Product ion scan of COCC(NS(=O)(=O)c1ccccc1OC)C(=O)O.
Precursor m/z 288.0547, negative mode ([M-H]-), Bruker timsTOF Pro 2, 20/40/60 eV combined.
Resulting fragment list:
288.054 -- 0.20 C11H14NO6S- | 212.038 -- 1.00 C9H10NO3S- | 186.023 -- 0.08 C7H8NO3S- | 180.012 -- 0.47 C8H6NO2S- | 171.012 -- 0.60 C7H7O3S- | 156.996 -- 0.06 C6H5O3S-
116.050 -- 0.07 | 107.049 -- 0.05 C7H7O- | 106.042 -- 0.05 C7H6O- | 93.034 -- 0.08 C6H5O- | 77.977 -- 0.02 | 77.039 -- 0.05 C6H5-
